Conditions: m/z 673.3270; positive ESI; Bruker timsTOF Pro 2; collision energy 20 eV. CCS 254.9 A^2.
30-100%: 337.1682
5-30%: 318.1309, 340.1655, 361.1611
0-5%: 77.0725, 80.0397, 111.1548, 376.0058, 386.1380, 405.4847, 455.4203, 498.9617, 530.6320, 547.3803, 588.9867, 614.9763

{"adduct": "[2M+H]+", "neutral_mass": "336.1605", "formula": "C18H25ClN2O2", "fragments": "337.1682 C18H26ClN2O2+", "smiles": "C1C(CNC)CCN1C(=O)C1(c2ccccc2Cl)CCOCC1"}
